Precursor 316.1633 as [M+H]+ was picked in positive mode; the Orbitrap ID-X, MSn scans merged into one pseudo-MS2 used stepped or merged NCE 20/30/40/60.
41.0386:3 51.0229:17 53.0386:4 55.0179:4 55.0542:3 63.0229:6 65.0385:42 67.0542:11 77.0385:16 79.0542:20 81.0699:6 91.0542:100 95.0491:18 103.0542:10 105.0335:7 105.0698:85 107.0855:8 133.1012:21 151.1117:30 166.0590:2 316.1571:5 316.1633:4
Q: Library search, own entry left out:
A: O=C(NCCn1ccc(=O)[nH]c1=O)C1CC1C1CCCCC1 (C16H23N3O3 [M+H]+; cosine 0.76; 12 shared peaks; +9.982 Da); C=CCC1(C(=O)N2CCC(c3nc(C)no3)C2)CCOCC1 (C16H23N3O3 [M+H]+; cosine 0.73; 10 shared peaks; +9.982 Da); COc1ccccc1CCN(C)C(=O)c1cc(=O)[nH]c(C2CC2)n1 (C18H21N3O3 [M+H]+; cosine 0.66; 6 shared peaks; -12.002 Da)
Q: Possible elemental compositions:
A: C15H20F3N3O (+0.6 ppm), C13H25N5S2 (+2.8 ppm), C11H27FN3O2PS (+4.6 ppm); 16 CHNOPSFCl formulas within 5 ppm
Q: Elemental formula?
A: C15H20F3N3O
Q: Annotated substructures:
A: amide; imidazole; trifluoromethyl
Q: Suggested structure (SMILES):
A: O=C(NCc1ncc(C(F)(F)F)[nH]1)C1CC1C1CCCCC1
